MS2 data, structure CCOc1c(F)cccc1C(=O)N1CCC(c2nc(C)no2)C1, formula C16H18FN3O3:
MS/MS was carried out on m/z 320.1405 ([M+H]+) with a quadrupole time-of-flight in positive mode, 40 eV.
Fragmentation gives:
strong (>30%): 139.019
medium (5-30%): 83.030 111.025 139.056 149.041 167.052
weak (<5%): 91.055
Ion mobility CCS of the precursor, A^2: 169.3
